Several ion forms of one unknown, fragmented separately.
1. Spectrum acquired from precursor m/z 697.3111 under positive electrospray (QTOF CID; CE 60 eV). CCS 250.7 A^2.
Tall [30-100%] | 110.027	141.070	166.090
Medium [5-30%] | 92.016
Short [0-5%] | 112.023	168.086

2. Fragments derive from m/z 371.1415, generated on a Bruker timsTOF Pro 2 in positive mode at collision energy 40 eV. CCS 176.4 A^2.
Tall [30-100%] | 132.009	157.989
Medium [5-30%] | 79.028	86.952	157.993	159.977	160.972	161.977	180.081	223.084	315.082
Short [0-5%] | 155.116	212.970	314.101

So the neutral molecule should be 348.1519 from 697.3111 as [2M+H]+, 348.1523 from 371.1415 as [M+Na]+.
Deduce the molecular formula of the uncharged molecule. C18H24N2O3S. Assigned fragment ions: from the [2M+H]+ precursor, 166.090 C6H16NO2S+, 141.070 C11H9+, 110.027 C2H8NO2S+, 92.016 C2H6NOS+. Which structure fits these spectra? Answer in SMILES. CC(C)(C)S(=O)(=O)CCNC(=O)NCc1ccc2ccccc2c1.
